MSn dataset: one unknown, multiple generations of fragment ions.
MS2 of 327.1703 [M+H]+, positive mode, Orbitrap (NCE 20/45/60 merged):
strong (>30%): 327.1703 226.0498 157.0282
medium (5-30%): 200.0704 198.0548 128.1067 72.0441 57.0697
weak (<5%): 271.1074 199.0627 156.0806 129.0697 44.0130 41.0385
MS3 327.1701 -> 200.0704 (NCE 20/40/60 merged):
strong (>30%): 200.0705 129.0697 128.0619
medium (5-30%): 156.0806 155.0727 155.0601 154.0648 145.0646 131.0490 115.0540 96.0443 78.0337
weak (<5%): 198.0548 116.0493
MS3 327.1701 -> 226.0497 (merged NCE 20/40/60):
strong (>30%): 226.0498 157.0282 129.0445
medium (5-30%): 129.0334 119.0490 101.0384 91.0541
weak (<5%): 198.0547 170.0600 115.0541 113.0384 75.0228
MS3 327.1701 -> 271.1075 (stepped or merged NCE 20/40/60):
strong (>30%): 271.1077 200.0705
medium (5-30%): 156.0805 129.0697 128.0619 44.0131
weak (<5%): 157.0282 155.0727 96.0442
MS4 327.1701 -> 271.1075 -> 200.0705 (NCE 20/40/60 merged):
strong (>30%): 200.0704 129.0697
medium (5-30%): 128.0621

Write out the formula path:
C19H23N2O3+ -(C7H13NO)-> C12H10NO2+
C19H23N2O3+ -(C6H15N)-> C13H8NO3+
C19H23N2O3+ -(C4H8)-> C15H15N2O3+ -(C3H5NO)-> C12H10NO2+
Formula: C19H22N2O3
Smiles: CCCCN(CC)C(=O)c1cc2c(=O)oc3ccccc3c2n1C
Name: N-BUTYL-N-ETHYL-1-METHYL-4-OXO-1H,4H-CHROMENO[4,3-B]PYRROLE-2-CARBOXAMIDE
